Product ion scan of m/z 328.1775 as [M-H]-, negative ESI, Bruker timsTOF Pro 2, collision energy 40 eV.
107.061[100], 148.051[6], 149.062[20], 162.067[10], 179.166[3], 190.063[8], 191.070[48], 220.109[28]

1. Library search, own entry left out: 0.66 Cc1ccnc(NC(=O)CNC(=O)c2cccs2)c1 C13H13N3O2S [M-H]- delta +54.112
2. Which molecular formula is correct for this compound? C17H23N5O2
3. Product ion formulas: 220.109 C11H14N3O2-; 191.070 C9H9N3O2-; 107.061 C6H7N2-
4. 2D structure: CCn1nc(C)c(C(=O)N(C)CC(=O)Nc2cc(C)ccn2)c1C
